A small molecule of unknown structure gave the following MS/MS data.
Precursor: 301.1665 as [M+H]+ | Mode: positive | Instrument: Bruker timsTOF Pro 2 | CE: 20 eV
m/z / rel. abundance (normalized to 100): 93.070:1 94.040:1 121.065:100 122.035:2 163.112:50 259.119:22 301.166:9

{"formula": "C16H20N4O2", "smiles": "CC(C)Oc1ccc(CCNC(=O)c2nccnc2N)cc1", "name": "3-amino-N-{2-[4-(propan-2-yloxy)phenyl]ethyl}pyrazine-2-carboxamide"}
